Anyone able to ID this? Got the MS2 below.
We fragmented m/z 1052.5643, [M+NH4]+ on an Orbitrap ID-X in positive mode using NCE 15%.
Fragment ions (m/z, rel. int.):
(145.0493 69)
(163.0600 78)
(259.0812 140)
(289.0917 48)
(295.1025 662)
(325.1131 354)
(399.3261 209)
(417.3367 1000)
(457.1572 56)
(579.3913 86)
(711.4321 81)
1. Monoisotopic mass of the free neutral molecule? 1034.5298
2. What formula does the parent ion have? C50H86NO22+
3. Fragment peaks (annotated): 579.3913 C33H55O8+; 417.3367 C27H45O3+; 399.3261 C27H43O2+; 163.0600 C6H11O5+; 145.0493 C6H9O4+
4. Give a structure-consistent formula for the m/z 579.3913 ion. C33H55O8+
5. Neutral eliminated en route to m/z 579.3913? C17H31NO14
6. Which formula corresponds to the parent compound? C50H82O22
7. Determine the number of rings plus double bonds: 10
8. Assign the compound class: Steroidal glycosides
9. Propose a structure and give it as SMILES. CC1CCC2(OC1)OC1CC3C4CCC5CC(OC6OC(CO)C(OC7OC(COC8OCC(O)C(O)C8O)C(OC8OC(CO)C(O)C(O)C8O)C(O)C7O)C(O)C6O)CCC5(C)C4CCC3(C)C1C2C
10. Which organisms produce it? Asparagus filicinus
